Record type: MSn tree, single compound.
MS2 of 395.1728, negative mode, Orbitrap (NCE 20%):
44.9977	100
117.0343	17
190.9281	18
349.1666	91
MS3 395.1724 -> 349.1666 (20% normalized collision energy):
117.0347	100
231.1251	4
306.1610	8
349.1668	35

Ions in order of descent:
C21H23N4O4- -(CH2O2)-> C20H21N4O2-
The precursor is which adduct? [M+HCOO]-. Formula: C20H22N4O2. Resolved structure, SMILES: Cc1cc(N2CCC(NC(=O)c3cc4ccccc4o3)CC2)nc(C)n1.
